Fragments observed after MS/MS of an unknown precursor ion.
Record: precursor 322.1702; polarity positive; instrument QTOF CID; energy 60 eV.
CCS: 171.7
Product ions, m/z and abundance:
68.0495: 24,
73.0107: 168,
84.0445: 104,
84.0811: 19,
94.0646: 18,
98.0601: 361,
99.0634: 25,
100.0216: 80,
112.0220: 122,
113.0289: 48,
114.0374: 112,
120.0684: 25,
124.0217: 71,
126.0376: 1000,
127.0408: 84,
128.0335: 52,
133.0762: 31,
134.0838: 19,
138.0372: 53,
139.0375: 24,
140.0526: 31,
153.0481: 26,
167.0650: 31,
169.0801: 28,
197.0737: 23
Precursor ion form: [M+H]+. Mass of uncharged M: 321.1623. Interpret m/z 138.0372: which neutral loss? C8H16N4O. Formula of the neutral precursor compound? C15H23N5OS. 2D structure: C(c1ncnn1CC(C)C)N1CCOC(c2nc(C)cs2)C1.
